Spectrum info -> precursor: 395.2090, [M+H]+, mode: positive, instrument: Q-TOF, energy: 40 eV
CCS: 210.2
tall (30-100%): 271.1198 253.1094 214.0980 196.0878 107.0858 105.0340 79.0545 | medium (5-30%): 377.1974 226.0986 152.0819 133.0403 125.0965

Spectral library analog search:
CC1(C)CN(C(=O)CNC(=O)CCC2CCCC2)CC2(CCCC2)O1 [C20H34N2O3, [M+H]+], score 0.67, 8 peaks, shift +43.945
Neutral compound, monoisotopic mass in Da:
394.2005
Possible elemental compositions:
C22H26N4O3 (+3.1 ppm), C10H26F4N10S (+4.7 ppm), C19H30N4O3S (-5.4 ppm); 70 CHNOPSFCl formulas within 10 ppm
Composition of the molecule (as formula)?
C22H26N4O3
MS2 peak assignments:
271.1198 C14H15N4O2+; 253.1094 C14H13N4O+; 214.0980 C12H12N3O+; 196.0878 C12H10N3+; 105.0340 C7H5O+
Output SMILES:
O=C(CCC1CCCC1)NCC(=O)Nc1ccc(NC(=O)c2ccccc2)nc1
